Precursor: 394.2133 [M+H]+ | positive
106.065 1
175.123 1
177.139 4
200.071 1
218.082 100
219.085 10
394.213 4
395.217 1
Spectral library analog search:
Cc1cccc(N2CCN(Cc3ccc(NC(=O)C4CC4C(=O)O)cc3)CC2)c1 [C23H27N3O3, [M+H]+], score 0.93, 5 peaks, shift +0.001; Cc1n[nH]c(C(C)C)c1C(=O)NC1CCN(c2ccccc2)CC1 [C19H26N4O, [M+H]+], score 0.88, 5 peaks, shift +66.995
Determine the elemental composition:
C23H27N3O3
What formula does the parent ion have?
C23H28N3O3+
Functional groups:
carboxylic acid; amide; tertiary amine; aniline nitrogen; benzene ring; piperazine
SMILES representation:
Cc1cccc(N2CCN(Cc3ccc(NC(=O)C4(C(=O)O)CC4)cc3)CC2)c1
MS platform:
Bruker timsTOF Pro 2
CE:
20 eV
CCS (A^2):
212.4
